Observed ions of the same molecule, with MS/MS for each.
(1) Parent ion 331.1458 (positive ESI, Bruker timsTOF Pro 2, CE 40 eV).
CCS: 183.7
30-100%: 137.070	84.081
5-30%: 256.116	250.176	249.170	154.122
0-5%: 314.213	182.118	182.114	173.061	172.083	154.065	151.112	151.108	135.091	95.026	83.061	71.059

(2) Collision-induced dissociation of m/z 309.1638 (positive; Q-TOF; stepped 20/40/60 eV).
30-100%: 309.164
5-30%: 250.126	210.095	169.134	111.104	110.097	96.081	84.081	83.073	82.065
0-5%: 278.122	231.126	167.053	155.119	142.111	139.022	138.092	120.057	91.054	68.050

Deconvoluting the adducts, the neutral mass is 308.1566 from 331.1458 as [M+Na]+; 308.1565 from 309.1638 as [M+H]+.
1. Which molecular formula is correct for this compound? C16H24N2O2S
2. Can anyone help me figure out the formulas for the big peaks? from the [M+Na]+ precursor, 154.122 C9H16NO+; 137.070 C5H10N2NaO+; 84.081 C5H10N+; 83.061 C4H7N2+; 71.059 C3H7N2+
3. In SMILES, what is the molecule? CNC(=O)C1CCCN(CCOc2ccc(SC)cc2)C1
4. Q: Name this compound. N-methyl-1-{2-[4-(methylsulfanyl)phenoxy]ethyl}piperidine-3-carboxamide
